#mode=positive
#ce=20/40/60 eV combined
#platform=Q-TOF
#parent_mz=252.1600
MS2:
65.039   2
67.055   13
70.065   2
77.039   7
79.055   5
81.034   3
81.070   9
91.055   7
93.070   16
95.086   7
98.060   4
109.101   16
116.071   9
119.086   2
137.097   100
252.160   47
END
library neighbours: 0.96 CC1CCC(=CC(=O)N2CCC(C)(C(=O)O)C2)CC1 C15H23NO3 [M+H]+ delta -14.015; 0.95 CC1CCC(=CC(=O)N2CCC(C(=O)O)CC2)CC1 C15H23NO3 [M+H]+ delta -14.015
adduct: [M+H]+
neutral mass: 251.1521
formula: C14H21NO3
fragments: 137.097 C9H13O+; 109.101 C8H13+; 93.070 C7H9+
groups: carboxylic acid; amide; pyrrolidine
smiles: N1(C(=O)C=C2CCC(C)CC2)CCC(C(=O)O)C1
